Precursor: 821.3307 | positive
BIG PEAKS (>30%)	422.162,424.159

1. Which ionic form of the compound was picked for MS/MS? [2M+Na]+
2. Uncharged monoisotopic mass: 399.1714
3. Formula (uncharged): C22H26ClN3O2
4. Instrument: Bruker timsTOF Pro 2
5. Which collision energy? stepped 20/40/60 eV
6. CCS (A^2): 284.8
